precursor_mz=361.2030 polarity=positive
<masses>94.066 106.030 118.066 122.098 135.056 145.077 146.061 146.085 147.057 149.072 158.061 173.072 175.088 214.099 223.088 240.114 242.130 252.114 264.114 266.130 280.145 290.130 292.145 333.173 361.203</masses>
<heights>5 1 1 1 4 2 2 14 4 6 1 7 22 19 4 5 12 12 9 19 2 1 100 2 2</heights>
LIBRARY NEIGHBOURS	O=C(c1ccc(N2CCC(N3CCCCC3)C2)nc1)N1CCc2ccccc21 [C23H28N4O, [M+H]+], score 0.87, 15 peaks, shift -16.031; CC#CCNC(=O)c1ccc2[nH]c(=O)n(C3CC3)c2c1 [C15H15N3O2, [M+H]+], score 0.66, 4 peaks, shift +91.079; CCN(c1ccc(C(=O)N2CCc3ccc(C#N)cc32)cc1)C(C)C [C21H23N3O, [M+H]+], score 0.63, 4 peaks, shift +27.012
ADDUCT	[M+H]+
CANDIDATE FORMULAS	C22H24N4O (+2.0 ppm), C10H28N6O8 (-3.2 ppm), C16H29ClN4O3 (+8.1 ppm); 50 CHNOPSFCl formulas within 10 ppm
FORMULA	C22H24N4O
PRECURSOR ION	C22H25N4O+
GROUPS	amide, tertiary amine, benzene ring, pyridine, pyrrolidine
SMILES	O=C(c1ccc(N2CCC(N3CC=CC3)C2)nc1)N1CCc2ccccc21
INSTRUMENT	Bruker timsTOF Pro 2
COLLISION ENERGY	40 eV
CCS	192.3
